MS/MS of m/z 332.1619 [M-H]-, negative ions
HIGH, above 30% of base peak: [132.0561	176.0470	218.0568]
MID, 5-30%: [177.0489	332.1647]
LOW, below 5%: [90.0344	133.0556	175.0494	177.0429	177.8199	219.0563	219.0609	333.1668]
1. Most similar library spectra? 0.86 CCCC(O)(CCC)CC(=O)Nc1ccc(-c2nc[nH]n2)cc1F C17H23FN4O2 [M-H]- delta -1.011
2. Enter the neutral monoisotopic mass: 333.1689
3. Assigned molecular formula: C17H23N3O4
4. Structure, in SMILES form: CCCC(O)(CCC)CC(=O)Nc1cccc(-c2noc(=O)[nH]2)c1
5. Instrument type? Bruker timsTOF Pro 2
6. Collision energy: 20 eV
7. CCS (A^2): 201.5
